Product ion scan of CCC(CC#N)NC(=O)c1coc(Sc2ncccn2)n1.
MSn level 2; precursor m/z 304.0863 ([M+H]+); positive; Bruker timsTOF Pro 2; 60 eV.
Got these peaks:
+++ [> 30 %]: [79.030 [C4H3N2+] / 123.002]
++ [5–30 %]: [106.040 / 95.991 [C4H2NS+] / 71.991 [C2H2NS+] / 113.017 [C4H5N2S+] / 92.037 [C5H4N2+] / 98.006]
CCS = 165.8
